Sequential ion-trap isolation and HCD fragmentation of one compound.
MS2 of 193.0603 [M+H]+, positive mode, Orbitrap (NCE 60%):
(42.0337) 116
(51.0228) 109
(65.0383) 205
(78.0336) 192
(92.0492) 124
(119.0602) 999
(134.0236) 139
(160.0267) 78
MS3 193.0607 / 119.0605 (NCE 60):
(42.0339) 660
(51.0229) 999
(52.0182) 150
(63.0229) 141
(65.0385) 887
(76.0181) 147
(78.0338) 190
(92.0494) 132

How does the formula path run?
C9H9N2O3+, minus C2H2O3 gives C7H7N2+
formula: C9H8N2O3
smiles: Cn1cc(-c2ccoc2C(=O)O)cn1
